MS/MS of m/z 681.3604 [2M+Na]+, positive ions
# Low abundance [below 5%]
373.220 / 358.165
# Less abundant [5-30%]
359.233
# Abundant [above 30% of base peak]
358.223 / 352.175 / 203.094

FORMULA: C17H23N5O2
SMILES: Cc1nn(C)c2ncc(NC(=O)C3CC(=O)N(CC(C)C)C3)cc12
INSTRUMENT: Bruker timsTOF Pro 2
COLLISION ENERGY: stepped 20/40/60 eV
CCS: 256.1
